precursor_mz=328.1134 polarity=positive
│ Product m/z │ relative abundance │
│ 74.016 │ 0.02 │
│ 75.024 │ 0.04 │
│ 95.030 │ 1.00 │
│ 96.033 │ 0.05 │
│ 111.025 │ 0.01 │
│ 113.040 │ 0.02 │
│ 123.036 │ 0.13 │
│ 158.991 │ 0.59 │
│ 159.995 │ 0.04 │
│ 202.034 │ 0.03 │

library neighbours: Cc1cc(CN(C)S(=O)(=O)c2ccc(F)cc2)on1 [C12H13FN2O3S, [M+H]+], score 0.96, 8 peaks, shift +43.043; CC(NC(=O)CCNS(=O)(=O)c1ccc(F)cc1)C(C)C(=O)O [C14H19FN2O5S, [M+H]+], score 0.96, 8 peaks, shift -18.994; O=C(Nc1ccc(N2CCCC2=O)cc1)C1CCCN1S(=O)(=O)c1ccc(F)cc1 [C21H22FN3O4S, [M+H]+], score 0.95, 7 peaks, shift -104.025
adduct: [M+H]+
formula: C14H18FN3O3S
precursor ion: C14H19FN3O3S+
fragments: 158.991 C6H4FO2S+; 95.030 C6H4F+
groups: sulfonamide; benzene ring; aryl fluoride
smiles: CN(Cc1noc(C(C)(C)C)n1)S(=O)(=O)c1ccc(F)cc1
instrument: Bruker timsTOF Pro 2
collision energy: 40 eV
ccs: 172.0
